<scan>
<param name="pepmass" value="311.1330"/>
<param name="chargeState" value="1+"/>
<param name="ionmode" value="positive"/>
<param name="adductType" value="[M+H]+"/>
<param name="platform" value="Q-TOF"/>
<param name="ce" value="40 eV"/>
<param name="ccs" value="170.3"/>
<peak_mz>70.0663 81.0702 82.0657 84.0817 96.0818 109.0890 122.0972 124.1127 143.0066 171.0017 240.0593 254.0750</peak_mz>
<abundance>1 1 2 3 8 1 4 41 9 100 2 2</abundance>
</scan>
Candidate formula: C16H20ClFN2O. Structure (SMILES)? Cc1cc(C(=O)NC2CCN(C3CC3)CC2)c(Cl)cc1F.
